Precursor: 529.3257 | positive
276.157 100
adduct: [2M+Na]+
formula: C14H23NO3
rdbe: 4
instrument: Bruker timsTOF Pro 2
collision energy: 40 eV
ccs: 230.0
